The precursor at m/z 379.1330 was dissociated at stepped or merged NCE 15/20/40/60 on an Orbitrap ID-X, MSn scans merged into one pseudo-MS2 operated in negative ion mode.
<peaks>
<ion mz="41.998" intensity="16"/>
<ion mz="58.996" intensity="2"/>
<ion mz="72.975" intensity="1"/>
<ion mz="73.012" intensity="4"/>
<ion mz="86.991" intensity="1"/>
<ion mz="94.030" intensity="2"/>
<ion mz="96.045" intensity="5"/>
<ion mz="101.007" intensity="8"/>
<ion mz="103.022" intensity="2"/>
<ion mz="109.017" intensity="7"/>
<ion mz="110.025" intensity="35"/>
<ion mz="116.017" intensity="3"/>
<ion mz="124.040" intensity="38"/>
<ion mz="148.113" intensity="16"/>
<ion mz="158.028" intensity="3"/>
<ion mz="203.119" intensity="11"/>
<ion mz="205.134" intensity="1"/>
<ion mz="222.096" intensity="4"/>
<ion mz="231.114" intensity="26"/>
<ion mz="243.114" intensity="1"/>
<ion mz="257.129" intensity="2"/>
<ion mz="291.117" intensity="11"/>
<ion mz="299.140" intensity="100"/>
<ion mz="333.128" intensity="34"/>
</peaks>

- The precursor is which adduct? [M+HCOO]-
- Which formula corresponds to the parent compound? C17H22N2O3S
- Do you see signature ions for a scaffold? 41.998 = cyanate
- What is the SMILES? CCCCc1ccc(NC(=O)CN2C(=O)CSC(C)C2=O)cc1
